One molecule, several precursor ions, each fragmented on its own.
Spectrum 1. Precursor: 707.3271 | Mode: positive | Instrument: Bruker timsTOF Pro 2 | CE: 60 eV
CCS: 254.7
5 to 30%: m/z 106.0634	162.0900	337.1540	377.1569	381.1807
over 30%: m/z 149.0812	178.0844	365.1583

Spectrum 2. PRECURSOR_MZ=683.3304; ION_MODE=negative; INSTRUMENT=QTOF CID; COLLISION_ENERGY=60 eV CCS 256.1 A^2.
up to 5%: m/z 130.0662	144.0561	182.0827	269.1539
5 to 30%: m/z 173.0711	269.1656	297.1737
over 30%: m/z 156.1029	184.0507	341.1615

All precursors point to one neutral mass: 342.1689 from 707.3271 as [2M+Na]+, 342.1688 from 683.3304 as [2M-H]-.
{"formula": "C18H22N4O3", "fragments": "from the [2M+Na]+ precursor, 365.1583 C18H22N4NaO3+, 178.0844 C8H13NNaO2+, 162.0900 C8H13NNaO+, 106.0634 C5H9NNa+", "smiles": "O=C(O)CCC1CCCCN1C(=O)Cn1cc(-c2ccccc2)nn1"}
